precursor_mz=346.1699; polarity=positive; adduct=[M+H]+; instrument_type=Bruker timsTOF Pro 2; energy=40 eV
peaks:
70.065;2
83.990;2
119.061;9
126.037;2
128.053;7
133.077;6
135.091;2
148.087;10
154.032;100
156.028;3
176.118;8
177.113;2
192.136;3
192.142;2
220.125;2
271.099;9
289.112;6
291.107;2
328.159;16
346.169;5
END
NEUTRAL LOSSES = H2O (water) to 328.159
FORMULA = C17H23N5OS
SMILES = c1nc(NC(=O)c2csc(C(C)C)n2)ccc1N1CCN(C)CC1
